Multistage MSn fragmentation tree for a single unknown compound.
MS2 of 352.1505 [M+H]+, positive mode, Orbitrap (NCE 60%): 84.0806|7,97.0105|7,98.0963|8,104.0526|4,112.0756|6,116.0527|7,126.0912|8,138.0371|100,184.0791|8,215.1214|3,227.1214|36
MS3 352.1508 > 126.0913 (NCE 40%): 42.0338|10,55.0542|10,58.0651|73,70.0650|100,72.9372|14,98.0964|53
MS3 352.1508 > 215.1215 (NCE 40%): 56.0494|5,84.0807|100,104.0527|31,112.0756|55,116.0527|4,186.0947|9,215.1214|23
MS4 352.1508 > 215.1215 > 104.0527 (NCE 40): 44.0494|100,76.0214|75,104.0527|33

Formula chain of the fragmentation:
C17H26N3OS2+ -(C10H14N2S2)-> C7H12NO+
C17H26N3OS2+ -(C7H7NS)-> C10H19N2OS+ -(C6H9NO)-> C4H10NS+
formula: C17H25N3OS2
smiles: O=C(C1CCCN(Cc2nc3c(s2)CCC3)C1)N1CCSCC1
